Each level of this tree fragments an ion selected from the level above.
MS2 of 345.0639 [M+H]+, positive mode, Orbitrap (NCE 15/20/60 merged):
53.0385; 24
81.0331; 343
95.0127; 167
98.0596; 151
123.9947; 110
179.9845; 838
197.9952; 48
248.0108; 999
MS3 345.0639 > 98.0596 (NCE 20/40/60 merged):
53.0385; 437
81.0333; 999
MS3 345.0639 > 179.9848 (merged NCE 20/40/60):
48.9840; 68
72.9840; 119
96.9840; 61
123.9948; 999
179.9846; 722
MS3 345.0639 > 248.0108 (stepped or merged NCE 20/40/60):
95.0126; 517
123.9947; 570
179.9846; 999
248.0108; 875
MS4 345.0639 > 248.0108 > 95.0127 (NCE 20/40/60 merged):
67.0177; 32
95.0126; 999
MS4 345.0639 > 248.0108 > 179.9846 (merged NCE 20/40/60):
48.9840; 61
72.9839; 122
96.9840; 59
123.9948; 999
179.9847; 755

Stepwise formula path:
C17H14ClN2O4+ -(C12H6ClNO3)-> C5H8NO+
C17H14ClN2O4+ -(C9H11NO2)-> C8H3ClNO2+
C17H14ClN2O4+ -(C5H7NO)-> C12H7ClNO3+ -(C7H4ClNO)-> C5H3O2+
C17H14ClN2O4+ -(C5H7NO)-> C12H7ClNO3+ -(C4H4O)-> C8H3ClNO2+
Q: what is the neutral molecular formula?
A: C17H13ClN2O4
Q: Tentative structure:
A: O=C(Nc1ccc(Cl)cc1C(=O)NCc1ccco1)c1ccco1
Q: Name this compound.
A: N-(4-chloro-2-{[(2-furylmethyl)amino]carbonyl}phenyl)-2-furamide
